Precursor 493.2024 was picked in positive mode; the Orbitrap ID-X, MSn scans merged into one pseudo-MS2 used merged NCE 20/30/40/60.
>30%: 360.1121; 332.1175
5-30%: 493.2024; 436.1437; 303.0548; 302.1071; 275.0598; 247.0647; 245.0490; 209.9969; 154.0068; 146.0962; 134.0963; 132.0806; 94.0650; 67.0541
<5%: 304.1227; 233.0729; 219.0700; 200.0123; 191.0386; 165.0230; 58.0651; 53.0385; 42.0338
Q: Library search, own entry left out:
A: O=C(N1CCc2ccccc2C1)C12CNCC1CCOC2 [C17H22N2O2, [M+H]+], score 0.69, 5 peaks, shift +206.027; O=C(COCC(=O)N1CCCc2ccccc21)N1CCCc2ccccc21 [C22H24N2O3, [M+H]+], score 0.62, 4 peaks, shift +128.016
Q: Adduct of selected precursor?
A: [M+H]+
Q: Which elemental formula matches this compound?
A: C25H28N6O3S
Q: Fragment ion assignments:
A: 360.1121 C16H18N5O3S+, 332.1175 C15H18N5O2S+, 275.0598 C12H11N4O2S+, 247.0647 C11H11N4OS+, 154.0068 C5H4N3OS+, 132.0806 C9H10N+, 94.0650 C6H8N+, 67.0541 C5H7+
Q: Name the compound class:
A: Organoheterocyclic compounds > Tetrahydroisoquinolines
Q: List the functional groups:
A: amide, benzene ring, piperidine, thiazole, pyrimidine
Q: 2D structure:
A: O=C(NC1CC1)C1CCCN(c2nc3ncn(CC(=O)N4CCc5ccccc5C4)c(=O)c3s2)C1
